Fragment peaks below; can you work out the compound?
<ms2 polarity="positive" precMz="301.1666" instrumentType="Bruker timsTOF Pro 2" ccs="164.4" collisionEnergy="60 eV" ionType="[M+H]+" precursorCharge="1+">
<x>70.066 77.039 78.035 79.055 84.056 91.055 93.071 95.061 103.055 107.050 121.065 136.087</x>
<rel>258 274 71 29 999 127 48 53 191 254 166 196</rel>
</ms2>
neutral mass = 300.1586
formula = C16H20N4O2
rdbe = 9
groups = amide; phenol; benzene ring; pyrrolidine
smiles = Cc1nc(C2CCCN2C(=O)CCc2cccc(O)c2)n[nH]1
